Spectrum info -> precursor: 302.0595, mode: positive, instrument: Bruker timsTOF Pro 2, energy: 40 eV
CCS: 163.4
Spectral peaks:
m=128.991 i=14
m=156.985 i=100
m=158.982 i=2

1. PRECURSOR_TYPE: [M+H]+
2. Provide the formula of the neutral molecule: C13H13ClFNO4
3. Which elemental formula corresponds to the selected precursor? C13H14ClFNO4+
4. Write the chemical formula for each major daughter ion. 156.985 C7H3ClFO+, 128.991 C6H3ClF+
5. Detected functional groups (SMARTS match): ester, amide, alcohol, methoxy, benzene ring, aryl fluoride, aryl chloride
6. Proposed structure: COC(=O)C1(NC(=O)c2cccc(Cl)c2F)CC(O)C1
